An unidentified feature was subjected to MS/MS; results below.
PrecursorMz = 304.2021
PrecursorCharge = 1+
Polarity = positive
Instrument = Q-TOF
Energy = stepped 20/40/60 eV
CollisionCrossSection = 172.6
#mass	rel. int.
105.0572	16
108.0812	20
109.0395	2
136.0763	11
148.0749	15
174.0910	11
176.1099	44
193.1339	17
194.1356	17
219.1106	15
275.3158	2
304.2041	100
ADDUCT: [M+H]+
FORMULA: C17H25N3O2
SMILES: COc1ccccc1N1CCC(NC(=O)C2CCCC2N)C1
NAME: 2-amino-N-[1-(2-methoxyphenyl)pyrrolidin-3-yl]cyclopentane-1-carboxamide
